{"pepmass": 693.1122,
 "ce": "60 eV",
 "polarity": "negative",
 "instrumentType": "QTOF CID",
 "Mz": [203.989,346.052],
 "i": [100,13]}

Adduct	[2M-H]-
Neutral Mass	347.0594
Formula	C14H18ClNO5S
Smiles	Cc1ccc(S(=O)(=O)NCC2(C(=O)O)CCOCC2)cc1Cl
